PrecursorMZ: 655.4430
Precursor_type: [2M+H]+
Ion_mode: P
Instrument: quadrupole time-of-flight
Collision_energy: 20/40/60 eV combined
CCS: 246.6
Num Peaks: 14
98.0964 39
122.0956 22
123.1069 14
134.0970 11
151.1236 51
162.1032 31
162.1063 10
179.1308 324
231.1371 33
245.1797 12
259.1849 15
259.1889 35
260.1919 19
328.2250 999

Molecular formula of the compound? C17H25N7
Which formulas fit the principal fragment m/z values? 328.2250 C17H26N7+; 231.1371 C11H15N6+; 179.1308 C9H15N4+; 162.1032 C9H12N3+; 98.0964 C6H12N+
Q: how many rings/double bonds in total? 9
Substructure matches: tertiary amine; piperidine
Tentative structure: C(c1nnc(C2CC2)n1C1CC1)N1CCCCC1Cn1ccnn1
